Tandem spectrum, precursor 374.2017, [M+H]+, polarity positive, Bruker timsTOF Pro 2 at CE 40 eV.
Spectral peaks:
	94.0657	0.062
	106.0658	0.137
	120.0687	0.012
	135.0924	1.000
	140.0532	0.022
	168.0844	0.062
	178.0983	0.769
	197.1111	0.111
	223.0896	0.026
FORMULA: C19H27N5OS
SMILES: CCc1csc(C2CCCN(C(=O)NCc3cccc(N(C)C)n3)C2)n1
